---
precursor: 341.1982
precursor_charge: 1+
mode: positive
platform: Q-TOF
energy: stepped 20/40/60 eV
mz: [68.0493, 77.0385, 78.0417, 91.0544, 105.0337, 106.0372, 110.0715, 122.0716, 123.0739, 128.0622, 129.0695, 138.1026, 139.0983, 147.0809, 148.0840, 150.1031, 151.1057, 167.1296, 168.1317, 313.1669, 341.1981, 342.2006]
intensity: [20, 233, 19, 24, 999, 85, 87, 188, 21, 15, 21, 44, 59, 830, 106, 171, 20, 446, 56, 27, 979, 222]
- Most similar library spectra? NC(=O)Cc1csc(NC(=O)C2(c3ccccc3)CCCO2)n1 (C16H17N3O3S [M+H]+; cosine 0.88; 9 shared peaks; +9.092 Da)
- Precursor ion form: [M+H]+
- Top-ranked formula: C19H24N4O2
- Annotated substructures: amide, benzene ring
- Annotation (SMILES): c1(C2CCC2)nnc(CNC(=O)C2(c3ccccc3)CCCO2)n1C
